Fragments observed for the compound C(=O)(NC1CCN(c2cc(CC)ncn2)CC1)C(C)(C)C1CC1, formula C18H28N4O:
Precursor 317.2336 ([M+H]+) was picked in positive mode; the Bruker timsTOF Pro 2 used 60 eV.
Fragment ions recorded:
+++ (> 30 %)	136.087 [C7H10N3+]
++ (5–30 %)	107.061 [C6H7N2+]	108.068 [C6H8N2+]	109.076 [C6H9N2+]	121.065 [C8H9O+]	124.087 [C6H10N3+]	148.088 [C8H10N3+]	150.103 [C8H12N3+]	162.103 [C9H12N3+]	190.134 [C11H16N3+]	205.145 [C11H17N4+]	233.140 [C12H17N4O+]
+ (≤ 5 %)	83.086 [C6H11+]	94.053 [C5H6N2+]	133.076 [C8H9N2+]	160.087 [C9H10N3+]	176.119 [C10H14N3+]	177.115 [C9H13N4+]	178.134 [C10H16N3+]
